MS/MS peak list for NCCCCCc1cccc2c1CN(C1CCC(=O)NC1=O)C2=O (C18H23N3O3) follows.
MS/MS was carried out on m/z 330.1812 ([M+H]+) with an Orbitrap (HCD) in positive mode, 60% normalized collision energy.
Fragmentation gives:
{"mz": [84.0443,105.0698,117.0698,118.0650,129.0698,131.0854,146.0599,157.1011,159.1167,198.0912,200.1069,202.1225,219.1491,240.1380,257.1646], "intensity": [19,11,22,24,10,23,75,12,100,10,27,37,17,11,16], "label": ["C4H6NO+","C8H9+","C9H9+","C8H8N+","C10H9+","C10H11+","C9H8NO+","C12H13+","C12H15+","C13H12NO+","C13H14NO+","C13H16NO+","C13H19N2O+","C16H18NO+","C16H21N2O+"]}
